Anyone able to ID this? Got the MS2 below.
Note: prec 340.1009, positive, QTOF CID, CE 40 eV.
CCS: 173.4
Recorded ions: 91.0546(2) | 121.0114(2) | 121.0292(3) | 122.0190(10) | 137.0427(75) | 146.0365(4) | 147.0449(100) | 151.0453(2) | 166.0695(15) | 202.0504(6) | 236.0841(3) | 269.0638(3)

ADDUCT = [M+H]+
NEUTRAL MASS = 339.0929
PRECURSOR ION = C19H18NO3S+
FRAGMENTS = 202.0504 C11H8NO3+; 166.0695 C9H12NS+; 147.0449 C9H7O2+; 146.0365 C9H6O2+; 137.0427 C8H9S+; 122.0190 C7H6S+
DIAGNOSTIC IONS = 91.0546 = benzyl/tropylium
FORMULA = C19H17NO3S
RDBE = 12
GROUPS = amide; thioether; benzene ring
SMILES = CSc1ccc(CN(C)C(=O)c2cc(=O)c3ccccc3o2)cc1
